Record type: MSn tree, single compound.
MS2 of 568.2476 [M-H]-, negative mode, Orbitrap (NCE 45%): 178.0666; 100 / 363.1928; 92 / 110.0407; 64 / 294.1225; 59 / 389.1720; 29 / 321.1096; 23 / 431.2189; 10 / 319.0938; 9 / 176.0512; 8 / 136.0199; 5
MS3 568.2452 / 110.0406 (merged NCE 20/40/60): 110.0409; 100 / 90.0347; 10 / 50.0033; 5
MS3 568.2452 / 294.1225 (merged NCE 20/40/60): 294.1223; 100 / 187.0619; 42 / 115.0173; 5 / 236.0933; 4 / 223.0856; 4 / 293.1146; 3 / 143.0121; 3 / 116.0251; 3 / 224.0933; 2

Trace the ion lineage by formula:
C31H31FN7O3-, minus C25H26N6O3 gives C6H5FN-
C31H31FN7O3-, minus C14H15FN4O gives C17H16N3O2-
{"formula": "C31H32FN7O3", "smiles": "CN(C)C(=O)c1cc2cnc(Nc3ccc(NC(=O)C4(C(=O)Nc5ccc(F)cc5)CC4)cc3)nc2n1C1CCCC1", "name": "CDK9-IN-8"}
